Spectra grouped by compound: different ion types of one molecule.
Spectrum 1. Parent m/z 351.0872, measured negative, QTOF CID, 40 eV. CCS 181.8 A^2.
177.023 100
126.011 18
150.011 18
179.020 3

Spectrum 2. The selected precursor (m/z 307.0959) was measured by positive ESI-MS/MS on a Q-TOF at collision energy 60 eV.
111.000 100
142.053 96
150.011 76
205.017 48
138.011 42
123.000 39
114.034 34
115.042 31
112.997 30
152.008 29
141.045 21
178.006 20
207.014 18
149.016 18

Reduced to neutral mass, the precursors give 306.0890 from 351.0872 as [M+HCOO]-; 306.0886 from 307.0959 as [M+H]+.
{"formula": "C14H15ClN4O2", "fragments": "from the [M+HCOO]- precursor, 177.023 C9H6ClN2-", "smiles": "CC(=O)NCCNC(=O)c1cnn(-c2ccc(Cl)cc2)c1"}
